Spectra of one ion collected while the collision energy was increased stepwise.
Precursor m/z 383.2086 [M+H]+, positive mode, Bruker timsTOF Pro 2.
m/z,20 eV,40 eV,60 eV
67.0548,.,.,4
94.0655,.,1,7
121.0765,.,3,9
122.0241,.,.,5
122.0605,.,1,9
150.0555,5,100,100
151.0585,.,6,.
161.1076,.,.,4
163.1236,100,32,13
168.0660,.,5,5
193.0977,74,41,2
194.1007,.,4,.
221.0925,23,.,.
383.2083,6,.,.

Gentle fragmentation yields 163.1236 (C10H15N2+) as the main ion, while stronger fragmentation makes 150.0555 (C8H8NO2+) the main ion.
Q: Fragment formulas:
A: 221.0925 C11H13N2O3+, 193.0977 C10H13N2O2+, 163.1236 C10H15N2+, 150.0555 C8H8NO2+
Q: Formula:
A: C21H26N4O3
Q: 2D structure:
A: CC(NC(=O)c1coc(C2CCC2)n1)C(=O)Nc1cccc(N2CCCC2)c1
Q: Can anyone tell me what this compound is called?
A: 2-[(2-cyclobutyl-1,3-oxazol-4-yl)formamido]-N-[3-(pyrrolidin-1-yl)phenyl]propanamide
